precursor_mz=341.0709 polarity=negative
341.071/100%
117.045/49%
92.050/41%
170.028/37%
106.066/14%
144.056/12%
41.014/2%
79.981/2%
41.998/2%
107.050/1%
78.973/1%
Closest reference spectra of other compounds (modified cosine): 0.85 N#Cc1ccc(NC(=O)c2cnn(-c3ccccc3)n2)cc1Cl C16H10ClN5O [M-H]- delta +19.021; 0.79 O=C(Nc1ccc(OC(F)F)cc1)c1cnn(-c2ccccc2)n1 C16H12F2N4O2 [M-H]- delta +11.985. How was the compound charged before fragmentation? [M-H]-. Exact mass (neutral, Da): 342.0787. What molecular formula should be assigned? C16H14N4O3S. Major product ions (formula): 170.028 C7H8NO2S-; 144.056 C8H6N3-. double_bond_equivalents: 12. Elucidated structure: Cc1ccc(S(=O)(=O)NC(=O)c2cnn(-c3ccccc3)n2)cc1. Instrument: Orbitrap ID-X. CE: stepped or merged NCE 20/45/60.
